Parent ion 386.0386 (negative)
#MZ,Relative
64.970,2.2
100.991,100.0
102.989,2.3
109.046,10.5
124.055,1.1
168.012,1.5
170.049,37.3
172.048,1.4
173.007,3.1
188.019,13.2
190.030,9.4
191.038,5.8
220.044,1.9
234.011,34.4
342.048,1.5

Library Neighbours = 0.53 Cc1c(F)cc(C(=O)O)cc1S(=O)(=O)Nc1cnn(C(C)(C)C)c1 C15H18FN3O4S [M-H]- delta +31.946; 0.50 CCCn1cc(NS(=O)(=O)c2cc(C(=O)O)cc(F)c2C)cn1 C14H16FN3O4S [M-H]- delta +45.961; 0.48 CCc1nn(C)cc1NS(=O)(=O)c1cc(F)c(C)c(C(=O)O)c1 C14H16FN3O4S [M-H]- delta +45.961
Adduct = [M-H]-
Formula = C15H15ClFN3O4S
Precursor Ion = C15H14ClFN3O4S-
Groups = carboxylic acid; sulfonamide; benzene ring; pyrrolidine; pyrazole; aryl fluoride; aryl chloride
Smiles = Cc1cc(C(=O)O)c(F)c(S(=O)(=O)N2CCC(n3cc(Cl)cn3)C2)c1
Instrument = Bruker timsTOF Pro 2
Collision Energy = 40 eV
Ccs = 181.2
